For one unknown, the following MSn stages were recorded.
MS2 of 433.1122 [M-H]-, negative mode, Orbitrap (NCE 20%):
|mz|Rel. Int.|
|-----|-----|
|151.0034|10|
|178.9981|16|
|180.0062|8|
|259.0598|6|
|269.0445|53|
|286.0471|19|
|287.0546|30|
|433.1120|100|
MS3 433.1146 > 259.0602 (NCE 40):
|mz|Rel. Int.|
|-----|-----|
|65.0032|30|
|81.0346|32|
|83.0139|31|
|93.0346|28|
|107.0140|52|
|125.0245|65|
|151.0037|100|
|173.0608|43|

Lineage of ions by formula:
C21H21O10- -(C7H10O5)-> C14H11O5-
{"formula": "C21H22O10", "class": "Flavonoids / Flavonoid glycosides", "np_class": "Shikimates and Phenylpropanoids; Flavonoids; Dihydroflavonols", "name": "Engeletin", "smiles": "CC1OC(OC2C(=O)c3c(O)cc(O)cc3OC2c2ccc(O)cc2)C(O)C(O)C1O", "reported_from": "Vitis vinifera, Smilax glabra, Smilax china and others"}
